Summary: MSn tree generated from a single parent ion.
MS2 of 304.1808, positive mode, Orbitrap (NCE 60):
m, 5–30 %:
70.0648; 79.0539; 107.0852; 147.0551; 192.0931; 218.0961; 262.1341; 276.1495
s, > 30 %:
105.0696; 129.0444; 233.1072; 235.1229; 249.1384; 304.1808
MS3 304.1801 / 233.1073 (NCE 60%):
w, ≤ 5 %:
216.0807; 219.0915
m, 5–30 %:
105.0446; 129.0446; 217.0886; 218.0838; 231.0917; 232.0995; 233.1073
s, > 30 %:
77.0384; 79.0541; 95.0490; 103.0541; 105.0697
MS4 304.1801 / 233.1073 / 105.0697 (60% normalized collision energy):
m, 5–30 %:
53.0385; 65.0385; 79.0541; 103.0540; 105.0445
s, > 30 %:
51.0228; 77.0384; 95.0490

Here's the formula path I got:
C20H22N3+, minus C4H9N gives C16H13N2+, minus C8H4N2 gives C8H9+
{"adduct": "[M+H]+", "formula": "C20H21N3", "smiles": "C1CCCN1c1nnc(-c2ccc(C)c(C)c2)c2ccccc12"}
